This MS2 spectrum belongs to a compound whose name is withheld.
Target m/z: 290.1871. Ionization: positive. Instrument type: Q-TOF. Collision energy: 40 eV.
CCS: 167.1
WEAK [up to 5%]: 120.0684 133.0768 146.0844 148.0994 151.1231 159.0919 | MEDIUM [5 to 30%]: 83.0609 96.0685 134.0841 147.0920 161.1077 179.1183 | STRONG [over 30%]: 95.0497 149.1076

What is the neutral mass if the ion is [M+H]+? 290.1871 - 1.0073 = 289.1798 Da.
Got 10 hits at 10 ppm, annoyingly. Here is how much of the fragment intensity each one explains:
C13H24FN3O3 -1.2 ppm, 49%
C16H23N3O2 +2.8 ppm, 97%
C9H20FN9O +8.1 ppm, 95%
C13H27N3O2S -8.9 ppm, 49%
C11H21F2N7 -9.8 ppm, 40%
Tied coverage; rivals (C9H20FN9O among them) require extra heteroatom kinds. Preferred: C16H23N3O2, +2.8 ppm, RDBE 7.
Assigned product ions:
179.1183 C10H15N2O+, loss of C6H9NO
161.1077 C10H13N2+, loss of C6H11NO2
149.1076 C9H13N2+, loss of C7H11NO2
95.0497 C6H7O+, loss of C10H17N3O
83.0609 C4H7N2+, loss of C12H17NO2
Substructures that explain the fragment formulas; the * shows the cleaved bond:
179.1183 *C(c1nccn1C)C1CCOCC1
95.0497 *Cc1ccc(C)o1
83.0609 *c1nccn1C
Correct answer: Cc1ccc(CNC(c2nccn2C)C2CCOCC2)o1 with formula C16H23N3O2
